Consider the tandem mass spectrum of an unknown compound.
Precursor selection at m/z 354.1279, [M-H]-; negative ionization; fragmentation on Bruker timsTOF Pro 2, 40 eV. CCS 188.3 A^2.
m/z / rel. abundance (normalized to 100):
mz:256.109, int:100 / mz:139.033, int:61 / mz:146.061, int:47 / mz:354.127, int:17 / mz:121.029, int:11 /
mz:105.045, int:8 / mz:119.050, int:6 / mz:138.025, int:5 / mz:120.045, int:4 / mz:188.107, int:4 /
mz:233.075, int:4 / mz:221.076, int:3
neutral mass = 355.1354
precursor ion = C19H20N3O2S-
formula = C19H21N3O2S
rdbe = 11
smiles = O=C(Nc1nc(C2CC2)cs1)C1CCCN(C(=O)c2ccccc2)C1
